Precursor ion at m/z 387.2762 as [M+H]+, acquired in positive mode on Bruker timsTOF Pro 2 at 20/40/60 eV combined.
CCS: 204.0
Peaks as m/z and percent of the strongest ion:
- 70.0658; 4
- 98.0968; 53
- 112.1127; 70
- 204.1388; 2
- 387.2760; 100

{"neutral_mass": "386.2682", "fragments": "112.1127 C7H14N+; 98.0968 C6H12N+; 70.0658 C4H8N+", "formula": "C22H34N4O2", "groups": "amide; tertiary amine; benzene ring; piperidine", "smiles": "Cc1ccc(NC(=O)CN2CCC(C)CC2)cc1NC(=O)CN1CCCCC1"}
